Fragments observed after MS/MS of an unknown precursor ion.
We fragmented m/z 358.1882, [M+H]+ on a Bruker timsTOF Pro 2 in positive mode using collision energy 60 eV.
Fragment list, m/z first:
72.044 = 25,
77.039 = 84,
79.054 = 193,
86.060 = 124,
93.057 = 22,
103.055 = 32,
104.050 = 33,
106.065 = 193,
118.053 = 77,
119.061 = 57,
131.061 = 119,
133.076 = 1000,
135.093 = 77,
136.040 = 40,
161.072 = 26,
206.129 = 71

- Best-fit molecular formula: C18H23N5O3
- Detected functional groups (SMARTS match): amide; methoxy; pyridine; pyrazole
- Structure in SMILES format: COc1ncccc1C(=O)NC1CCCc2cn(CC(=O)N(C)C)nc21
